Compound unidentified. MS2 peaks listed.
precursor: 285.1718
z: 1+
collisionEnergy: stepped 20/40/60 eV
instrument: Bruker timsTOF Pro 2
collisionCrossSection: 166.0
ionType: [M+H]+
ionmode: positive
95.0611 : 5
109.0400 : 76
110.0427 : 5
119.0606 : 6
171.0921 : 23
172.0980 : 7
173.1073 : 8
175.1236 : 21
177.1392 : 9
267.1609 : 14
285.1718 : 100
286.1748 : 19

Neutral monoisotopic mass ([M+H]+): 285.1718 - 1.0073 = 284.1645 Da
At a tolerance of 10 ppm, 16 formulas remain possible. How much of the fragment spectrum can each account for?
C13H21FN4O2 -1.2 ppm, 58%
C16H20N4O +2.9 ppm, 77%
C14H25N2O2P -3.0 ppm, 58%
C13H24N4OS -9.0 ppm, 58%
Preferred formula C16H20N4O -- +2.9 ppm, RDBE 9, strongest fragment support.
With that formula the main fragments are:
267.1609 C16H19N4+, loss of water (H2O)
177.1392 C11H17N2+, loss of C5H4N2O
175.1236 C11H15N2+, loss of C5H6N2O
171.0921 C11H11N2+, loss of C5H10N2O
109.0400 C5H5N2O+, loss of C11H16N2
Possible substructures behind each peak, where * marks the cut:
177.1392 *Nc1ccccc1N1CCCCC1
175.1236 *Nc1ccccc1N1CCCCC1
109.0400 *C(=O)c1cc(C)n[nH]1
Hence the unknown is Cc1cc(C(=O)Nc2ccccc2N2CCCCC2)[nH]n1, corresponding to C16H20N4O.
